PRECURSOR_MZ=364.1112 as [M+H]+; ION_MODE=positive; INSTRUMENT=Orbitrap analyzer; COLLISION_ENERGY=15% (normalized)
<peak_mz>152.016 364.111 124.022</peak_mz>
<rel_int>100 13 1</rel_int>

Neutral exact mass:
363.1041
Q: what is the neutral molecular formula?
C20H17N3O2S
Inferred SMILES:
O=C(CSc1ccccn1)NN=Cc1cccc(Oc2ccccc2)c1
